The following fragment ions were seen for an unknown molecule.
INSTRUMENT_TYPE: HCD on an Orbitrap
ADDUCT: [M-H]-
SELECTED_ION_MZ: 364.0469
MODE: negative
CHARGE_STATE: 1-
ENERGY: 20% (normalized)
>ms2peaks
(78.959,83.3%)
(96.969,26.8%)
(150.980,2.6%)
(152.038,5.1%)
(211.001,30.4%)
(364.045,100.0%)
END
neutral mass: 365.0537
precursor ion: C10H12FN5O7P-
fragments: 152.038 C5H3FN5-; 96.969 H2O4P-; 78.959 O3P-
diagnostic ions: 96.969 = dihydrogen phosphate; 78.959 = metaphosphate
formula: C10H13FN5O7P
rdbe: 7
class: Nucleosides, nucleotides, and analogues > Purine nucleotides > Purine ribonucleotides
groups: alcohol; phosphate; imidazole; pyrimidine; aryl fluoride
smiles: Nc1nc(F)nc2c1ncn2C1OC(COP(=O)(O)O)C(O)C1O
name: fludarabine phosphate
